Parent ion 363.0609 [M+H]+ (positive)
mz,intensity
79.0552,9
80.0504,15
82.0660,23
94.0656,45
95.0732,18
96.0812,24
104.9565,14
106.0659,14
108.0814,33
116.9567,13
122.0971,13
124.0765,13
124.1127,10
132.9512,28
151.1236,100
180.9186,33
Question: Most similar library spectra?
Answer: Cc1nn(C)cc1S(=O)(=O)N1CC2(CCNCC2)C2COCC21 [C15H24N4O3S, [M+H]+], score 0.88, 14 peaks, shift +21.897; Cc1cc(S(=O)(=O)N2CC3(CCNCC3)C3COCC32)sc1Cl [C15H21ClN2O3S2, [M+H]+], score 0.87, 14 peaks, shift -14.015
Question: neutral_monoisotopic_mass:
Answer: 362.0526
Question: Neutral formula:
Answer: C14H19ClN2O3S2
Question: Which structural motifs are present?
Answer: secondary amine, sulfonamide, piperidine, pyrrolidine, thiophene, aryl chloride
Question: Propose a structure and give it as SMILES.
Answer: O=S(=O)(c1sccc1Cl)N1CC2(CCNCC2)C2COCC21
Question: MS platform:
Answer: Bruker timsTOF Pro 2
Question: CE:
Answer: 60 eV
Question: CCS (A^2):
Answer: 182.6
